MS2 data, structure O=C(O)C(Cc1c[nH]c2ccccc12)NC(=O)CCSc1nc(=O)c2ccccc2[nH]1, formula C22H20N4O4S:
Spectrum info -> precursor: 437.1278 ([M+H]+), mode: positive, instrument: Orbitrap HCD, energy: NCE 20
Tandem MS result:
mass=159.0912;height=43 [C10H11N2+]
mass=161.0706;height=41
mass=188.0700;height=12
mass=191.0269;height=64 [C9H7N2OS+]
mass=229.0962;height=15
mass=233.0374;height=63 [C11H9N2O2S+]
mass=251.0478;height=47
mass=437.1275;height=100 [C22H21N4O4S+]
